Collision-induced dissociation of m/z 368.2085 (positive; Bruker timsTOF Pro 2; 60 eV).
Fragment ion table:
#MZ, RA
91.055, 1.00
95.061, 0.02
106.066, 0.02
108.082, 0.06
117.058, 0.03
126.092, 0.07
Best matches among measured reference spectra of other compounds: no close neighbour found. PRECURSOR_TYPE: [M+H]+. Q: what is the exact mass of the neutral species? 367.2008. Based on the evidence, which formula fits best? C20H25N5O2. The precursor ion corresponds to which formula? C20H26N5O2+. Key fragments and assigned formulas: 126.092 C7H12NO+, 108.082 C7H10N+, 91.055 C7H7+. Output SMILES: COC1(c2nc(Cc3ccccc3)no2)CCN(CCn2cccn2)CC1.
